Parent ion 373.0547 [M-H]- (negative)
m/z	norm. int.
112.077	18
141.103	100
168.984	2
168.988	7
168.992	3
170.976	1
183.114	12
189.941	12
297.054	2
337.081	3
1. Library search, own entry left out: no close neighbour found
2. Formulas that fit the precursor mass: C16H20Cl2N2O2S (-0.7 ppm), C13H13F2N4O5P (+7.5 ppm), C14H15FN2O7S (+9.6 ppm); 183 CHNOPSFCl formulas within 10 ppm
3. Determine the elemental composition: C16H20Cl2N2O2S
4. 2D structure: CC(=O)N1CCC(NC(=O)CSCc2ccc(Cl)cc2Cl)CC1
5. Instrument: Bruker timsTOF Pro 2
6. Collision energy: 40 eV
7. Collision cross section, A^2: 190.0
